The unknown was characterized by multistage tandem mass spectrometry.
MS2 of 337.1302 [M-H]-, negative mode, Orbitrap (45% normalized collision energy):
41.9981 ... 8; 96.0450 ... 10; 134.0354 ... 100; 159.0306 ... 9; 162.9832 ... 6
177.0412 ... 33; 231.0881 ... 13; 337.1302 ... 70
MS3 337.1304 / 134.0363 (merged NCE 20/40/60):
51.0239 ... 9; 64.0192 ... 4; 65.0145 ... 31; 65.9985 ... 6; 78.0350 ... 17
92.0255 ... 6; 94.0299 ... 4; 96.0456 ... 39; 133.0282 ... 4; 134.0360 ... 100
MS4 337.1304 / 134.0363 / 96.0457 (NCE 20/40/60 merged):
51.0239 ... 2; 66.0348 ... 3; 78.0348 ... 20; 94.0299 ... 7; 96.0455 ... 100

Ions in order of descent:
C18H17N4O3-, minus C12H13NO2 gives C6H4N3O-
Formula: C18H18N4O3
Propose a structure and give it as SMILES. c1cnc2c(C(=O)NCC3(C(O)c4ccccc4)CC3)c[nH]n2c1=O
